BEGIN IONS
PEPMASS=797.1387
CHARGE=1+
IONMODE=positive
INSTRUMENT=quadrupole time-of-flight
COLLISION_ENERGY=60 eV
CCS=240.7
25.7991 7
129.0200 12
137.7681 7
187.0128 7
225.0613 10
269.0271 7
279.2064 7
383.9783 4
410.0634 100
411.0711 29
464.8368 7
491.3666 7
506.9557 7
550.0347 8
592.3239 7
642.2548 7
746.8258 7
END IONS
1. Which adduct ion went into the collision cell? [2M+Na]+
2. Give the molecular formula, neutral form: C17H16F3NO4S
